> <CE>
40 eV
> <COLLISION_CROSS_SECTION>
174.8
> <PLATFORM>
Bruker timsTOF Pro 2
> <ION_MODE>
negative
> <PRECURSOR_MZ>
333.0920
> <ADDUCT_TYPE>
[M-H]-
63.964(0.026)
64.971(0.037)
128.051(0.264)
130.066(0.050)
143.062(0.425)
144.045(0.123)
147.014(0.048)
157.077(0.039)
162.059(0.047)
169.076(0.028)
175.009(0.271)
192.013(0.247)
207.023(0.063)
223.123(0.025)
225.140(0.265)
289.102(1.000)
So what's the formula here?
C16H18N2O4S
Major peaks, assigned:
289.102 C15H17N2O2S-, 175.009 C9H5NOS-, 128.051 C9H6N-
Output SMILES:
C1CCCN(S(=O)(=O)c2cccc3cnccc23)C1CC(=O)O
